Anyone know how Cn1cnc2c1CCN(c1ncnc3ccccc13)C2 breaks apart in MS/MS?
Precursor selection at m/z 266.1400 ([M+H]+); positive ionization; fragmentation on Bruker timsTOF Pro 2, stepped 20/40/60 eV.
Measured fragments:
[158.072,100%] C9H8N3+,[266.141,40%] C15H16N5+,[109.077,20%] C6H9N2+,[129.045,15%] C8H5N2+,[131.061,14%] C8H7N2+,[157.064,12%] C9H7N3+,[102.035,6%] C7H4N+,[121.077,5%] C7H9N2+,[104.050,4%] C7H6N+,[103.042,2%] C7H5N+
Ion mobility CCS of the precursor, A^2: 161.6
